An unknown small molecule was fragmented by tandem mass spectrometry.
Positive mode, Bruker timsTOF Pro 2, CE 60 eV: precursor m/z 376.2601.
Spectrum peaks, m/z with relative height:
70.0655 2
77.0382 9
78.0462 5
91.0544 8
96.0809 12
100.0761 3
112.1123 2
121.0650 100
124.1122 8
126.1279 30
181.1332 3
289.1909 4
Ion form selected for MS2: [M+H]+
Top-ranked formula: C21H33N3O3
Predicted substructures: amide; methoxy; tertiary amine; benzene ring; piperidine; morpholine
Structure, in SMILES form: COc1ccc(CNC(=O)CN2CCC(CCN3CCOCC3)CC2)cc1
